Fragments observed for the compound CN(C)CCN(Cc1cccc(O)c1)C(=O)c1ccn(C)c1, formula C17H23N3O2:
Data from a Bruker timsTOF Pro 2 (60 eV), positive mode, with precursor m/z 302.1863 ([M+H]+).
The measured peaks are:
strong (>30%): 108.0454 [C6H6NO+] 107.0496 [C7H7O+]
medium (5-30%): 77.0393 [C6H5+] 151.0875 [C8H11N2O+] 80.0503 [C5H6N+] 79.0549 [C6H7+]
weak (<5%): 214.0870 [C13H12NO2+] 94.0657 [C6H8N+]
